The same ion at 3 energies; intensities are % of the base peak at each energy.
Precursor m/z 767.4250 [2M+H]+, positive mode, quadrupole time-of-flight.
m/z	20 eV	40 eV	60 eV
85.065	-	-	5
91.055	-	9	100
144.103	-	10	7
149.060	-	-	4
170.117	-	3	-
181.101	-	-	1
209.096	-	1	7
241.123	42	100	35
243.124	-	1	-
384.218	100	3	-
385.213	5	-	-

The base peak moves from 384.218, C23H30NO4+, at the lowest energy to 91.055, C7H7+, at the highest.
{"formula": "C23H29NO4", "smiles": "COc1cc(C(C)NC(=O)CC2CCCCO2)ccc1OCc1ccccc1", "name": "N-{1-[4-(benzyloxy)-3-methoxyphenyl]ethyl}-2-(oxan-2-yl)acetamide"}
